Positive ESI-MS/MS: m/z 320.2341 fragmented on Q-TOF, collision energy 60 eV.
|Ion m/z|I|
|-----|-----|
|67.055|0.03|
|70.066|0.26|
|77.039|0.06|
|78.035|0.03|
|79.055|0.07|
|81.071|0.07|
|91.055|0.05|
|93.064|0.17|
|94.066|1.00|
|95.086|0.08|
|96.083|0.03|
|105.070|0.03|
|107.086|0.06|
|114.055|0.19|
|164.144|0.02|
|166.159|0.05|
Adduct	[M+H]+
Formula	C18H29N3O2
Groups	alcohol; urea; pyrrolidine
Smiles	CC1CCC(O)C(C2CCCN2C(=O)NCc2cccn2C)C1
